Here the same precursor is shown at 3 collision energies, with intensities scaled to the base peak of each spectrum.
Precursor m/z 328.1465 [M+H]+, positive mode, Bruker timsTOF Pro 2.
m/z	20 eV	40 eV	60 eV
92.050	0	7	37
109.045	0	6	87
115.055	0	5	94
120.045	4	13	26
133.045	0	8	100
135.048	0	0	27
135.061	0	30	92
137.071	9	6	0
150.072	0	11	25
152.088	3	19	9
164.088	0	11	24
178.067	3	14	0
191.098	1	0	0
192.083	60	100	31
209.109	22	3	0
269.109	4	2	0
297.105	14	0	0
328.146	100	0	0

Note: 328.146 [C18H19FN3O2+] is the top peak at low CE, replaced by 133.045 [C9H6F+] once the energy is high.
Peak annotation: 297.105 C17H14FN2O2+; 209.109 C11H14FN2O+; 192.083 C11H11FNO+; 178.067 C10H9FNO+; 164.088 C10H11FN+; 152.088 C9H11FN+; 150.072 C9H9FN+; 135.061 C9H8F+. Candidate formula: C18H18FN3O2. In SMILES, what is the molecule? CN1C(=O)CC(NC(=O)Cc2cccnc2)C1c1ccc(F)cc1. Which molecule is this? N-[2-(4-fluorophenyl)-1-methyl-5-oxopyrrolidin-3-yl]-2-(pyridin-3-yl)acetamide.
